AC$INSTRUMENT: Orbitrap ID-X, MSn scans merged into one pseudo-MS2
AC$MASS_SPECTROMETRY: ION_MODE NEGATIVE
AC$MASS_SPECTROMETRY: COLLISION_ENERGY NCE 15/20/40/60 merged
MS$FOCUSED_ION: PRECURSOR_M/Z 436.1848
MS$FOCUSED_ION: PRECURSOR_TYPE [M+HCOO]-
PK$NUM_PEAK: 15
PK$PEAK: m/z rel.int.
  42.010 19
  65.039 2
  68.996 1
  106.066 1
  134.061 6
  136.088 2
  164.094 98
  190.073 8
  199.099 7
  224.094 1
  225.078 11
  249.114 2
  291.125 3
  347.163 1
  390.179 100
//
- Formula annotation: C19H21N9O
- Neutral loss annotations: CH2O2 (formic acid from the adduct) to 390.179
- Give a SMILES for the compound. CC1=C(C(=O)Nc2cccc(-c3n[nH]c(C4CC4)n3)c2)C(C)n2nnnc2N1C
